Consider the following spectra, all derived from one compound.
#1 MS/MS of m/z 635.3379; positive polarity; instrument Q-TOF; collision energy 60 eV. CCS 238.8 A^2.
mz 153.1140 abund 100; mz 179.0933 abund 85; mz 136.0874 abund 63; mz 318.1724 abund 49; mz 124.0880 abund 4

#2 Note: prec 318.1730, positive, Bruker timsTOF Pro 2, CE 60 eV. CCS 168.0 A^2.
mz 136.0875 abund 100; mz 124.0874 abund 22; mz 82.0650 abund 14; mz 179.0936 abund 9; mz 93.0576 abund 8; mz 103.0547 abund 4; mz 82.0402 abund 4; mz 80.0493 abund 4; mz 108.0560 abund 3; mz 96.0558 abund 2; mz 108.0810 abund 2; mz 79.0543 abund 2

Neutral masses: 317.1653 from 635.3379 as [2M+H]+, 317.1657 from 318.1730 as [M+H]+.
Question: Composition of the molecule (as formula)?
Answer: C16H20FN5O
Question: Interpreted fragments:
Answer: from the [M+H]+ precursor, 179.0936 C8H11N4O+, 124.0874 C6H10N3+, 103.0547 C8H7+, 82.0402 C3H4N3+
Question: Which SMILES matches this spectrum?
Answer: O=C(NCCc1cccc(F)c1)NCc1nnc2n1CCCC2
